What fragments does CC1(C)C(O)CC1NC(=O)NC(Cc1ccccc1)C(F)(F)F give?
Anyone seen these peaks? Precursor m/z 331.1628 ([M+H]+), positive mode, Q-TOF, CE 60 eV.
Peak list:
# Mass, Abundance, ion
77.0396, 0.09, 
79.0551, 0.33, 
81.0708, 0.32, C6H9+
91.0551, 0.05, 
103.0549, 0.04, 
109.0455, 1.00, 
133.0452, 0.14, C9H6F+
